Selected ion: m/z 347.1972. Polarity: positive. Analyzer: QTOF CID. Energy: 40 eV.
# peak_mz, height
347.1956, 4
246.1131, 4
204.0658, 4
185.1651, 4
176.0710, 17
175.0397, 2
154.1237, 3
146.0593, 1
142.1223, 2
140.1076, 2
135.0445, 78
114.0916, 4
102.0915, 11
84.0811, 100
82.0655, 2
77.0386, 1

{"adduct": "[M+H]+", "formula": "C19H26N2O4", "smiles": "CC1CN(C2CCN(C(=O)Cc3ccc4c(c3)OCO4)CC2)CCO1"}
